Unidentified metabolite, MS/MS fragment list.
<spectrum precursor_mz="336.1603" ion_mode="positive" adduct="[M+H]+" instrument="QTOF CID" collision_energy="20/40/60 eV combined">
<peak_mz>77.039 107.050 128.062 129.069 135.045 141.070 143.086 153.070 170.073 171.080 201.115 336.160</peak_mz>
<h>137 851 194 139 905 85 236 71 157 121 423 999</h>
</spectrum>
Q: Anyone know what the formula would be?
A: C21H21NO3
Q: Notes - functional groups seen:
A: carboxylic acid, amide, benzene ring
Q: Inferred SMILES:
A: CN(Cc1ccc(C(=O)O)cc1)C(=O)C1CC12CCc1ccccc12
